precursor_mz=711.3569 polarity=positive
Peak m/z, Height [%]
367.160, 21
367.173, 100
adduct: [2M+Na]+
formula: C16H23F3N4O
instrument: Bruker timsTOF Pro 2
collision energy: 40 eV
ccs: 277.7
